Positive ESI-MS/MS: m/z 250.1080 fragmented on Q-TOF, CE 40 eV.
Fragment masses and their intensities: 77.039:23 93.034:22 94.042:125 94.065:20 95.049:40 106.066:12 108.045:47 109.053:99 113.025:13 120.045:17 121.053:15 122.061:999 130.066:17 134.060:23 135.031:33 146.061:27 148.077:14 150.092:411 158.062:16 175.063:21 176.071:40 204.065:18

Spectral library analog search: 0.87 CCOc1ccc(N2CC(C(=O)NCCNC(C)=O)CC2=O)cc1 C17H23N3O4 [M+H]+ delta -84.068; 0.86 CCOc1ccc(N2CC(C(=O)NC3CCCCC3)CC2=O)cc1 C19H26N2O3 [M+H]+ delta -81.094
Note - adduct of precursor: [M+H]+
Formula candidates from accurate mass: C13H15NO4 (+2.5 ppm), C7H16N5O3P (+6.6 ppm), C11H12FN5O (-7.5 ppm); 10 CHNOPSFCl formulas within 10 ppm
Determine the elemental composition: C13H15NO4
Anyone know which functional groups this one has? carboxylic acid, lactam, benzene ring
Can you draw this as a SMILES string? CCOc1ccc(N2CC(C(=O)O)CC2=O)cc1
